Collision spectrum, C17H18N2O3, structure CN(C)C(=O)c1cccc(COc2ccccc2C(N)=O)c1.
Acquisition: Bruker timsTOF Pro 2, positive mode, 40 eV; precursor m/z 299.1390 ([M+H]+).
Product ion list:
[91.0549,44] [C7H7+] [119.0495,100] [C8H7O+] [162.0919,7] [C10H12NO+]
Ion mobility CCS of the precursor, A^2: 162.7
